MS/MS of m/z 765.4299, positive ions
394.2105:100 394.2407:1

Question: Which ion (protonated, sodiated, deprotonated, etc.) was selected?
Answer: [2M+Na]+
Question: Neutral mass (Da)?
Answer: 371.2209
Question: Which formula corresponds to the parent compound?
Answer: C21H29N3O3
Question: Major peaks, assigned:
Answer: 394.2105 C21H29N3NaO3+
Question: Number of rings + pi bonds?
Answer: 9
Question: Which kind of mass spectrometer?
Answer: Bruker timsTOF Pro 2
Question: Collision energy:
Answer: stepped 20/40/60 eV
Question: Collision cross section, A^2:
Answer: 269.0
